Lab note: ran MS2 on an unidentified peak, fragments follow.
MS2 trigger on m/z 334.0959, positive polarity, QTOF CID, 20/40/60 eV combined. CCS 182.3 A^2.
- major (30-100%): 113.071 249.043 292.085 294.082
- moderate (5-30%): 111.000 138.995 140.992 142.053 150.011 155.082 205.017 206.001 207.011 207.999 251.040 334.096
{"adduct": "[M+H]+", "neutral_mass": "333.0880", "precursor_ion": "C16H17ClN3O3+", "fragments": "292.085 C14H15ClN3O2+; 249.043 C12H10ClN2O2+; 206.001 C10H5ClNO2+; 205.017 C10H6ClN2O+; 113.071 C5H9N2O+", "neutral_losses": "C2H2O (ketene) to 292.085", "formula": "C16H16ClN3O3", "rdbe": "10", "groups": "amide; benzene ring; piperazine; aryl chloride", "smiles": "CC(=O)N1CCN(C(=O)c2cc(-c3cccc(Cl)c3)on2)CC1"}
